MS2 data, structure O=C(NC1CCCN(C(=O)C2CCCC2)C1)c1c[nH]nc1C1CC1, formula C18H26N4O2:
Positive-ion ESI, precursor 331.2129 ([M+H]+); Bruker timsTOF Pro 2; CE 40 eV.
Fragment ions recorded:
> 30 %	84.081, 107.061, 135.056
5–30 %	69.070, 80.050, 101.108, 180.139, 197.166, 235.156
≤ 5 %	97.065, 108.045, 218.130
CCS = 180.0
